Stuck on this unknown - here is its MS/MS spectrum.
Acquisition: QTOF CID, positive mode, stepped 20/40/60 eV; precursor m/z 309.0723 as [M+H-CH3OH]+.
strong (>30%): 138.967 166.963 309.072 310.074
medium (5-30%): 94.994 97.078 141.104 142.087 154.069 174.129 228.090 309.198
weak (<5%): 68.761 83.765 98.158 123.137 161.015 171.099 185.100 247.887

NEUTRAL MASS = 340.0915
PRECURSOR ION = C14H17N2O2S2+
FORMULA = C15H20N2O3S2
RDBE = 7
GROUPS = amide; methoxy; tertiary amine; piperazine; thiophene
SMILES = COC(CN1CCN(C(=O)c2cc3sccc3s2)CC1)OC
